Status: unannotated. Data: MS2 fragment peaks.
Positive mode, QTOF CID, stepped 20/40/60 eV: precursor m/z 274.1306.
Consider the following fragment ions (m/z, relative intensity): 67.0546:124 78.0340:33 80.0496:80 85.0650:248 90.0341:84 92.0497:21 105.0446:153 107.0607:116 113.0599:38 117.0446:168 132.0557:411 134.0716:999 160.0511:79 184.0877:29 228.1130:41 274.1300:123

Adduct [M+H]+ -> M = 274.1306 - 1.0073 = 273.1233 Da
Only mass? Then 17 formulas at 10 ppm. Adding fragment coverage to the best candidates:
C10H16FN5O3 -1.4 ppm, 31%
C13H15N5O2 +2.7 ppm, 54%
C11H20N3O3P -3.3 ppm, 29%
C10H19N5O2S -9.6 ppm, 29%
C13H15N5O2 (+2.7 ppm, RDBE 9) gives the best fit to the product ions.
Fragment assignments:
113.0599 C6H9O2+, loss of C7H7N5
90.0341 C6H4N+, loss of C7H12N4O2
85.0650 C5H9O+, loss of C8H7N5O
80.0496 C5H6N+, loss of C8H10N4O2
78.0340 C5H4N+, loss of C8H12N4O2
67.0546 C5H7+, loss of C8H9N5O2
Which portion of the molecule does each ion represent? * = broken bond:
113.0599 *C(=O)C1CCOCC1
90.0341 *Nc1cccc(*)c1
85.0650 *C1CCOCC1
The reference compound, c1(NC(=O)C2CCOCC2)cccc(-n2cnnn2)c1, has the formula C13H15N5O2.
